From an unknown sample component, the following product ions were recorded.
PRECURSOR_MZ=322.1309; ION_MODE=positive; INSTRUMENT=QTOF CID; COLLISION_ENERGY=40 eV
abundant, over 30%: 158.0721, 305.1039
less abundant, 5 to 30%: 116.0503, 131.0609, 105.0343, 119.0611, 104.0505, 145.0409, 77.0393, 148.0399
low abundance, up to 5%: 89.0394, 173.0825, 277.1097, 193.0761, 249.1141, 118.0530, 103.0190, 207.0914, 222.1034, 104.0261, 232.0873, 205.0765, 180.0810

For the [M+H]+ case the neutral comes to 322.1309 - 1.0073 = 321.1236 Da.
Within 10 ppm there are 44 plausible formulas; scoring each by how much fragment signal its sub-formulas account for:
C14H16FN5O3 -0.3 ppm, 96%
C15H20N3O3P -1.9 ppm, 95%
C16H20ClN3O2 -2.4 ppm, 95%
C17H15N5O2 +3.3 ppm, 100%
Note: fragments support C17H15N5O2 best. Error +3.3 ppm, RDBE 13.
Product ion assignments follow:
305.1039 C17H13N4O2+, loss of ammonia (H3N)
158.0721 C9H8N3+, loss of C8H8N2O2
145.0409 C8H5N2O+, loss of C9H11N3O
131.0609 C8H7N2+, loss of C9H9N3O2
119.0611 C7H7N2+, loss of C10H9N3O2
116.0503 C8H6N+, loss of C9H10N4O2
105.0343 C7H5O+, loss of C10H11N5O; benzoyl
104.0505 C7H6N+, loss of C10H10N4O2
77.0393 C6H5+, loss of C11H11N5O2; phenyl
Substructure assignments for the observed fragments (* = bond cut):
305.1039 *C(=O)c1ccc(C(=O)NCc2cccc(-n3cncn3)c2)cc1
158.0721 *Cc1cccc(-n2cncn2)c1
104.0505 *NCc1cccc(*)c1
The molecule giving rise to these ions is NC(=O)c1ccc(C(=O)NCc2cccc(-n3cncn3)c2)cc1 (C17H15N5O2).
